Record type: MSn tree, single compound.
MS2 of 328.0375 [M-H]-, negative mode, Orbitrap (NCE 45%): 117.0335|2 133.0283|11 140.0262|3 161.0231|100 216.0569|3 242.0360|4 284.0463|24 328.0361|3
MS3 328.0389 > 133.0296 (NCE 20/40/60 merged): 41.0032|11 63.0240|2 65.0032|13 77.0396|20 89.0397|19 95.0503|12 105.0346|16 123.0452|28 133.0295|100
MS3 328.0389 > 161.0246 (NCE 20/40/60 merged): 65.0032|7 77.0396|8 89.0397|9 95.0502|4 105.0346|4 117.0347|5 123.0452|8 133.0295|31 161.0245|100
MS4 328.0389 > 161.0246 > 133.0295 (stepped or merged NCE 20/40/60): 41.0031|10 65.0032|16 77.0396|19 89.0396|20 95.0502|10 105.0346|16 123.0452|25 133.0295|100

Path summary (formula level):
C17H11ClNO4- -(C9H6ClNO2)-> C8H5O2-
C17H11ClNO4- -(C8H6ClNO)-> C9H5O3- -(CO)-> C8H5O2-
Formula	C17H12ClNO4
Smiles	c1cc(Cl)cc(NC(=O)c2cc3ccc(O)cc3oc2=O)c1C
